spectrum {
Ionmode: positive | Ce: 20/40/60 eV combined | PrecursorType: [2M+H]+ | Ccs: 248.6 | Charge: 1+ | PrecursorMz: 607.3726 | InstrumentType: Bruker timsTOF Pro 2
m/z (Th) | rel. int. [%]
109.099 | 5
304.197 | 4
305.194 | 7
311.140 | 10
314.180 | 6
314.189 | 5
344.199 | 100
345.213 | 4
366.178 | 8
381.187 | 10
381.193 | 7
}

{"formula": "C18H25NO3", "fragments": "109.099 C8H13+", "smiles": "Cc1ccc(O)cc1C(=O)NC1CCOC2(CCCCC2)C1"}
